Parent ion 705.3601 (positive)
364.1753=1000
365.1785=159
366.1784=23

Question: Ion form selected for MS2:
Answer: [2M+Na]+
Question: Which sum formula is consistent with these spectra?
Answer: C18H23N5O2
Question: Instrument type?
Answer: Bruker timsTOF Pro 2
Question: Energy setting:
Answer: 20/40/60 eV combined
